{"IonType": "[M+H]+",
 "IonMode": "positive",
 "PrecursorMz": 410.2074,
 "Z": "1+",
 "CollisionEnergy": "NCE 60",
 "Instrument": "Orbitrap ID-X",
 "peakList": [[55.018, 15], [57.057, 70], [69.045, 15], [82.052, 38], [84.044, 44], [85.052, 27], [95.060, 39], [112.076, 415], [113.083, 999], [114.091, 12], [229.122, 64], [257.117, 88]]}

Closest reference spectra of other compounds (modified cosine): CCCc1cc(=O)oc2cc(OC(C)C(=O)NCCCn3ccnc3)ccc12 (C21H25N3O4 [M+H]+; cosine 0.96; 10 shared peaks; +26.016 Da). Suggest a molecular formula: C23H27N3O4. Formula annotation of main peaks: 257.117 C16H17O3+; 229.122 C15H17O2+; 113.083 C6H11NO+; 112.076 C6H10NO+; 95.060 C5H7N2+; 84.044 C4H6NO+; 82.052 C4H6N2+; 57.057 C3H7N+. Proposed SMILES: Cc1c(OC(C)C(=O)NCCCn2ccnc2)ccc2c3c(c(=O)oc12)CCCC3. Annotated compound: N-[3-(1H-imidazol-1-yl)propyl]-2-[(4-methyl-6-oxo-7,8,9,10-tetrahydro-6H-benzo[c]chromen-3-yl)oxy]propanamide.
